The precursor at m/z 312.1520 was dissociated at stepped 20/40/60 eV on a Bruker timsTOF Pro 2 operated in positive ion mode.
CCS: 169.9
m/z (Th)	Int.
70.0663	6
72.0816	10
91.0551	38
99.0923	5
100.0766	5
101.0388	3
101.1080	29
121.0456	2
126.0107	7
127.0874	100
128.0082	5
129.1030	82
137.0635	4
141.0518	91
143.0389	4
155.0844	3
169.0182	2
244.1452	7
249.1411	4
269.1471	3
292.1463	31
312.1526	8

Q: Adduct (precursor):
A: [M+H]+
Q: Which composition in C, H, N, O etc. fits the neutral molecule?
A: C15H19F2N3O2
Q: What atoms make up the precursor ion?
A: C15H20F2N3O2+
Q: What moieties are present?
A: lactam; urea; benzene ring; piperazine
Q: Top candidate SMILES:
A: CC1CN(C(=O)NCc2ccc(C(F)F)cc2)CC(=O)N1C
